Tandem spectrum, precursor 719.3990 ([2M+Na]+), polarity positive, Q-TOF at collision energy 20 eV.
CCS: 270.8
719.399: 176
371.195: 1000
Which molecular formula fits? C19H28N2O4
Annotate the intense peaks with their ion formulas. 371.195 C19H28N2NaO4+
